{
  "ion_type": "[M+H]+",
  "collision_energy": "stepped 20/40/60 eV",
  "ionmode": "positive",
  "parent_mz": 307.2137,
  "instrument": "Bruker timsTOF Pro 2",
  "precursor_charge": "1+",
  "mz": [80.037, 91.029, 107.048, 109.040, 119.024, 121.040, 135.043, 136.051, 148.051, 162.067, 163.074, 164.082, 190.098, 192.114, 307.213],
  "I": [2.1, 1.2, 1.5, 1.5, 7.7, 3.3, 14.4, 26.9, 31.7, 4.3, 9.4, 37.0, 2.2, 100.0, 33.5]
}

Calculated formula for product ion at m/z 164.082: C8H10N3O+. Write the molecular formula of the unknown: C16H26N4O2. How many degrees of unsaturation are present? 6. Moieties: urea; pyridine; morpholine. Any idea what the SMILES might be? CCN(CC)c1ccc(NC(=O)N2CC(C)OC(C)C2)cn1. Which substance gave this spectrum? N-[6-(diethylamino)pyridin-3-yl]-2,6-dimethylmorpholine-4-carboxamide.
